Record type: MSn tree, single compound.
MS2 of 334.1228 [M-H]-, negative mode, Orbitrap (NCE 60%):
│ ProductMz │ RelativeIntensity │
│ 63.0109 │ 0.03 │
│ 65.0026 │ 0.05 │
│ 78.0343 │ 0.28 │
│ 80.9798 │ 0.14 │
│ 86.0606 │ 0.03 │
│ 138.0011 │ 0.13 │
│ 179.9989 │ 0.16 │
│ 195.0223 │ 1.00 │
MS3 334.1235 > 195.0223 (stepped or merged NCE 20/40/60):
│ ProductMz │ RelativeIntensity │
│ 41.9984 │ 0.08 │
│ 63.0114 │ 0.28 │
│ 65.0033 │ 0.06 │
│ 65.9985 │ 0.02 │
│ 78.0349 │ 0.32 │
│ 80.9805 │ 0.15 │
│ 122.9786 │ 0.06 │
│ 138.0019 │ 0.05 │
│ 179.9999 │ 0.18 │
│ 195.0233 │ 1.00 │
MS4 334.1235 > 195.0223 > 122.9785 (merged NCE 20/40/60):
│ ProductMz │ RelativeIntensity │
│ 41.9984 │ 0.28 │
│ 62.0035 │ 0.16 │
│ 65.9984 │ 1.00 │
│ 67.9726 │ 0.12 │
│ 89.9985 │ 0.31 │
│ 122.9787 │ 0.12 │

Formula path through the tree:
C16H20N3O3S- -(C8H13NO)-> C8H7N2O2S-
FORMULA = C16H21N3O3S
SMILES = Cn1c(=O)c2cc(C(=O)NC3CCCCCC3)sc2n(C)c1=O
